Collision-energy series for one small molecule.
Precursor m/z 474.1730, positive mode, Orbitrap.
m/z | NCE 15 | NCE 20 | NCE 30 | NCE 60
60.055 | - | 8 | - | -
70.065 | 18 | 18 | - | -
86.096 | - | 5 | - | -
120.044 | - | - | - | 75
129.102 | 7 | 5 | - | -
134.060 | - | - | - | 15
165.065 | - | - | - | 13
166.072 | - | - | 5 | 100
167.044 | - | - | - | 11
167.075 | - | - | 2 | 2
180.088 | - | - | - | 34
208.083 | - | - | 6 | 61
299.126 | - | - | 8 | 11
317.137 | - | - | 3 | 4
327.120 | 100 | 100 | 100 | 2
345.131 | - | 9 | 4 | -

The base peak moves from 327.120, C15H15N6O3+, at the lowest energy to 166.072, C6H8N5O+, at the highest.
Ion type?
[M+H]+
Which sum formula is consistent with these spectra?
C20H23N7O7
Which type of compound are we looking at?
Pterins and derivatives
Putative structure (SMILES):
Nc1nc(=O)c2c([nH]1)NCC(CNc1ccc(C(=O)NC(CCC(=O)O)C(=O)O)cc1)N2C=O
Substance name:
Calcium levofolinate
Occurs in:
Homo sapiens
